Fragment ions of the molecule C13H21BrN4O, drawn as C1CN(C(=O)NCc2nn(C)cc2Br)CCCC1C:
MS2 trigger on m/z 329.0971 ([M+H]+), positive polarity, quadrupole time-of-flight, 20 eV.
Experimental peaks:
    [329.098,100] C13H22BrN4O+
    [140.108,98] C8H14NO+
    [172.972,36] C5H6BrN2+
    [114.128,29] C7H16N+
    [215.977,14] C6H7BrN3O+
    [286.092,8]
    [84.082,4] C5H10N+
    [97.102,4] C7H13+
